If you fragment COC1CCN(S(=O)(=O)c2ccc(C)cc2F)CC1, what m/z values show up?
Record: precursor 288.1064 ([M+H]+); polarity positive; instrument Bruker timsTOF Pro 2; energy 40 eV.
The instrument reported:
82.065 (157, C5H8N+), 83.029 (127), 83.073 (40, C5H9N+), 84.081 (128, C5H10N+), 85.089 (40, C5H11N+), 97.045 (56, C6H6F+), 97.065 (39, C6H9O+), 100.076 (548, C5H10NO+), 109.045 (999, C7H6F+), 125.040 (507), 137.051 (166, C4H11NO2S+), 173.007 (694, C7H6FO2S+)
CCS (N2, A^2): 158.9
